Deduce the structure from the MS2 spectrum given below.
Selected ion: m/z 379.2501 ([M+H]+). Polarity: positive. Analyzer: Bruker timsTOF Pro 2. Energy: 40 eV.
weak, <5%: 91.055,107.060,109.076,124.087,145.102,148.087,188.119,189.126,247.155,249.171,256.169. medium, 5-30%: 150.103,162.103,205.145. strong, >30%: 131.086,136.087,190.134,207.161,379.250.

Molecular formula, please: C23H30N4O
SMILES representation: Cc1cc(N2CCC(NC(=O)CC3CCCc4ccccc43)CC2)nc(C)n1
Chemical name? N-[1-(2,6-dimethylpyrimidin-4-yl)piperidin-4-yl]-2-(1,2,3,4-tetrahydronaphthalen-1-yl)acetamide
